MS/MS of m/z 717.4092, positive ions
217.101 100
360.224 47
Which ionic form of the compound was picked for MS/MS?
[2M+H]+
Which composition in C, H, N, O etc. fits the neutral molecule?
C19H26N4O3
Annotation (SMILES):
CC(=O)NC1CCCN(C(=O)NC2CC(C)N(c3ccccc3)C2=O)C1
Instrument:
Bruker timsTOF Pro 2
CE:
60 eV
Collision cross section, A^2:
264.8
